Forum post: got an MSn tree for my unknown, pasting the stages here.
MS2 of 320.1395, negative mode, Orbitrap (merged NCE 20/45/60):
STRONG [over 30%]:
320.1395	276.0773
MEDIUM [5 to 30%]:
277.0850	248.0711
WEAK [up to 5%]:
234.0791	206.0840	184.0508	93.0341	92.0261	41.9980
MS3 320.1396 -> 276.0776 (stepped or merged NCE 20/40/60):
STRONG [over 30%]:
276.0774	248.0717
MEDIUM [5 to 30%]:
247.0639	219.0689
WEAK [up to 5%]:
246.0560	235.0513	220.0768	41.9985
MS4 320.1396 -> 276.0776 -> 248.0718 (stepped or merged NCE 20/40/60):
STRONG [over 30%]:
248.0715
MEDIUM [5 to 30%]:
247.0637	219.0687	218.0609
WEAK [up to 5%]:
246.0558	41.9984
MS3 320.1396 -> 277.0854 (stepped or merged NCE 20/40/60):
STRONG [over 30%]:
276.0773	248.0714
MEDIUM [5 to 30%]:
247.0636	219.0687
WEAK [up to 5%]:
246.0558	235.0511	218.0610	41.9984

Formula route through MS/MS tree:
C19H18N3O2- -(C3H8)-> C16H10N3O2- -(N2)-> C16H10NO2-
C19H18N3O2- -(C3H7)-> C16H11N3O2-
- By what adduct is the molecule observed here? [M-H]-
- Deduce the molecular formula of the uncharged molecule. C19H19N3O2
- Proposed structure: CC(C)Oc1ccc(C(=O)Nc2cccc(-c3ccn[nH]3)c2)cc1
